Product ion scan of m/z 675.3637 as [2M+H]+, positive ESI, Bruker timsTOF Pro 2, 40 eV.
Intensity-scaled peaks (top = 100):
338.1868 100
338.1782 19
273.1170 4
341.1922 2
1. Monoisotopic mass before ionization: 337.1790
2. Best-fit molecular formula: C20H23N3O2
